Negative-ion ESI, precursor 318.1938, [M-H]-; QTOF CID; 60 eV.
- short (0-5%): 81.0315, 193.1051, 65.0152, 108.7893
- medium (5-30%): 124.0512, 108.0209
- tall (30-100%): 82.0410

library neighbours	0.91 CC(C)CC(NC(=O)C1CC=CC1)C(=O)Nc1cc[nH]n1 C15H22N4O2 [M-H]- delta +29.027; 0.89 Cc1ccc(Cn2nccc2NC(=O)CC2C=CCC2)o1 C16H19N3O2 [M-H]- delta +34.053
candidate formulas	C16H25N5O2 (+0.8 ppm), C15H30ClN3O2 (-4.9 ppm), C14H24F3N5 (+8.4 ppm), C16H30FNO2S (+9.2 ppm); 11 CHNOPSFCl formulas within 10 ppm
formula	C16H25N5O2
smiles	CC(=O)Nc1ccn(C2CCN(C(=O)NC3CCCC3C)C2)n1
